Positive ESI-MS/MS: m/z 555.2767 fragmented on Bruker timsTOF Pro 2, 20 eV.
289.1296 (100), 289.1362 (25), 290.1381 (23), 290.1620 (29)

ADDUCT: [2M+Na]+
FORMULA: C14H19FN2O2
